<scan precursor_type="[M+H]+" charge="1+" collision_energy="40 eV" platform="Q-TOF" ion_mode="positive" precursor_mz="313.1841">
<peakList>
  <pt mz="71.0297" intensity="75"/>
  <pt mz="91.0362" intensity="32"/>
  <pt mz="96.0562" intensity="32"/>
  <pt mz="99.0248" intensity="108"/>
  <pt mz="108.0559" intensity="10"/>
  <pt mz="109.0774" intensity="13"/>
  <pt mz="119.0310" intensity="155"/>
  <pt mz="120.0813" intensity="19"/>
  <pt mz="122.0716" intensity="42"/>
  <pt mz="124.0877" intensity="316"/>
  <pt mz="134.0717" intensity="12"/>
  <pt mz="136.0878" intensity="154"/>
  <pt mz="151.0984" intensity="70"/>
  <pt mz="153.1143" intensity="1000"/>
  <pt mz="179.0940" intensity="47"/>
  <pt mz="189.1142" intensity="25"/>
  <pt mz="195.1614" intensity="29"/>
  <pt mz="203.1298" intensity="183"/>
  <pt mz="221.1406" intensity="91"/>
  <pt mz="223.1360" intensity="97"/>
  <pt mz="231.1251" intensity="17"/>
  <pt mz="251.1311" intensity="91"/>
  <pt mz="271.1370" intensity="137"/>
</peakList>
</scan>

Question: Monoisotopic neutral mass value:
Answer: 312.1762
Question: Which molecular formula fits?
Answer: C15H22F2N4O
Question: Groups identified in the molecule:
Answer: amide; piperidine
Question: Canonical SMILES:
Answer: CC(C)n1cnnc1C1CCCN(C(=O)C2C(C)C2(F)F)C1
Question: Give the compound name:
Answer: 1-(2,2-difluoro-3-methylcyclopropanecarbonyl)-3-[4-(propan-2-yl)-4H-1,2,4-triazol-3-yl]piperidine
